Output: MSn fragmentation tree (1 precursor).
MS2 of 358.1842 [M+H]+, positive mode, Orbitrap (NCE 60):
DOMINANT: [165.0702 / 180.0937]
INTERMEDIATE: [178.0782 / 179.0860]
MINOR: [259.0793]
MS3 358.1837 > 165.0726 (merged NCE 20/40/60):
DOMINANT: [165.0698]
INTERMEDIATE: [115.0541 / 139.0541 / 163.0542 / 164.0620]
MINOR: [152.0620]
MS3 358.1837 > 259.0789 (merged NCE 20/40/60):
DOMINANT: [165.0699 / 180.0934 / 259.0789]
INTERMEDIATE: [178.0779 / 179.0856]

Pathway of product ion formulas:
C21H28NO2S+ -(C6H13N)-> C15H15O2S+
1. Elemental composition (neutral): C21H27NO2S
2. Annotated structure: Cc1ccc(C(NC2CCCCC2)c2cccc(S(C)(=O)=O)c2)cc1
3. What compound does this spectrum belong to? N-[(3-methanesulfonylphenyl)(4-methylphenyl)methyl]cyclohexanamine
